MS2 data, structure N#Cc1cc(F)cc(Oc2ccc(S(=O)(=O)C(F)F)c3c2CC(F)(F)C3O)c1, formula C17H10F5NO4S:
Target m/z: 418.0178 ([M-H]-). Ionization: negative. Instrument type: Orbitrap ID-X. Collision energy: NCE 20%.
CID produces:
284.0515 4
347.0053 37
348.0129 100
398.0098 63 C17H8F4NO4S-
